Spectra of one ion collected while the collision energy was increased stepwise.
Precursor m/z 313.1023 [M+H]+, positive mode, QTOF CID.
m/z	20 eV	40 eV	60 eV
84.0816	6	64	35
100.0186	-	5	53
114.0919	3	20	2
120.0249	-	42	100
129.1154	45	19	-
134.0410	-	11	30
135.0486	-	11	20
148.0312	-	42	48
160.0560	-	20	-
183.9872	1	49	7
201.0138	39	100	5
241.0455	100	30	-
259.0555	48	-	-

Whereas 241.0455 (C10H10FN2O2S+) is the most intense fragment under gentle conditions, 120.0249 (C7H3FN+) prevails under harsh ones.
{"fragments": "259.0555 C10H12FN2O3S+, 241.0455 C10H10FN2O2S+, 201.0138 C7H6FN2O2S+, 183.9872 C7H3FNO2S+, 129.1154 C7H15NO+, 120.0249 C7H3FN+, 114.0919 C6H12NO+, 100.0186 C7H2N+", "formula": "C14H17FN2O3S", "smiles": "CCC1CN(S(=O)(=O)c2cccc(F)c2C#N)CC(C)O1", "name": "2-[(2-ethyl-6-methylmorpholin-4-yl)sulfonyl]-6-fluorobenzonitrile"}
